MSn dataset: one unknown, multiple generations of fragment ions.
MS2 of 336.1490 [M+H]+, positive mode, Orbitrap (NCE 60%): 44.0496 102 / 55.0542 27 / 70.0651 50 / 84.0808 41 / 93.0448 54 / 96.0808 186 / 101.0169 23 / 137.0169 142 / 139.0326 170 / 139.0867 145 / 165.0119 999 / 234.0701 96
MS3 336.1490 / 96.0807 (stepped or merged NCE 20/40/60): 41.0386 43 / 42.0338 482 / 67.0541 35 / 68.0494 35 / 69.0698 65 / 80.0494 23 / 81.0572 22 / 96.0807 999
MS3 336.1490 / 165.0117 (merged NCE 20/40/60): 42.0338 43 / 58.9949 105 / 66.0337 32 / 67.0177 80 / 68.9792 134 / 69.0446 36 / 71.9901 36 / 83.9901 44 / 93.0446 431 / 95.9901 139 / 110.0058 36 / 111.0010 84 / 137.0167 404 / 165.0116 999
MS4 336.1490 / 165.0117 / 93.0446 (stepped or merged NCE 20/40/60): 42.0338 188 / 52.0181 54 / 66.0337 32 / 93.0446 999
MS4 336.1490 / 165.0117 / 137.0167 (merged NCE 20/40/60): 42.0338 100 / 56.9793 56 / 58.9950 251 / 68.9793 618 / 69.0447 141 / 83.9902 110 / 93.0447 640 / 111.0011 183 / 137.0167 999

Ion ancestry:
C15H22N5O2S+, minus C9H12N4O2S gives C6H10N+
C15H22N5O2S+, minus C8H17N3O gives C7H5N2OS+, minus C2OS gives C5H5N2+
C15H22N5O2S+, minus C8H17N3O gives C7H5N2OS+, minus CO gives C6H5N2S+
What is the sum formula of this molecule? C15H21N5O2S
Proposed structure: C1CN(CC(=O)NC)CCC1NC(=O)c1sc2nccn2c1C
